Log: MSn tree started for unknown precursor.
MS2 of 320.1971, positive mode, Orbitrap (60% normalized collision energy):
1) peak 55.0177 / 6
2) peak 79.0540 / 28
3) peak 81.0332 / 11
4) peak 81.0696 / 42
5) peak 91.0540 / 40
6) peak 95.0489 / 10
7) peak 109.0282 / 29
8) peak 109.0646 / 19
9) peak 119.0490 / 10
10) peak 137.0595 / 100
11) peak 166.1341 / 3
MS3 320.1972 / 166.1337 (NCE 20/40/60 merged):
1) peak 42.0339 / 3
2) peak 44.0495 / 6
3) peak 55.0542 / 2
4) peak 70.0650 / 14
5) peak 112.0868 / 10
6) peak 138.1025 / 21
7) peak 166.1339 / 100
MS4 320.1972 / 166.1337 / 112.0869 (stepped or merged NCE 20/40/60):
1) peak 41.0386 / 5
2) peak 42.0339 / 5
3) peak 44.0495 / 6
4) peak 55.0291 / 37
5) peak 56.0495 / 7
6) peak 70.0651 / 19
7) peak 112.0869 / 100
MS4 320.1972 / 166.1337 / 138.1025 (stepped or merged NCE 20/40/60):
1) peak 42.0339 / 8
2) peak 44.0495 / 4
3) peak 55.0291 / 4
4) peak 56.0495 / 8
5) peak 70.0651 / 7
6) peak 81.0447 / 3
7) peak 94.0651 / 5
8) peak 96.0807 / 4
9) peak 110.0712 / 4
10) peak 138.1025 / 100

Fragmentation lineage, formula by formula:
C17H26N3O3+, minus C8H10O3 gives C9H16N3+, minus C4H6 gives C5H10N3+
C17H26N3O3+, minus C8H10O3 gives C9H16N3+, minus C2H4 gives C7H12N3+
adduct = [M+H]+
formula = C17H25N3O3
smiles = CCCc1occc1C(=O)N1CCC(N2CCCNC2=O)CC1
